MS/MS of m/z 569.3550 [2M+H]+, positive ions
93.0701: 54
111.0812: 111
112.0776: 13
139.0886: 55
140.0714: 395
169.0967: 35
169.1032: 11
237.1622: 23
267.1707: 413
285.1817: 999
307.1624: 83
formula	C14H24N2O4
fragments	285.1817 C14H25N2O4+, 267.1707 C14H23N2O3+, 169.0967 C8H13N2O2+, 140.0714 C7H10NO2+, 139.0886 C7H11N2O+, 111.0812 C7H11O+, 93.0701 C7H9+
groups	carboxylic acid; amide; lactam
smiles	CC(C)CC(CNC(=O)C1CCN(C)C(=O)C1)C(=O)O
instrument	Bruker timsTOF Pro 2
collision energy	stepped 20/40/60 eV
ccs	234.6
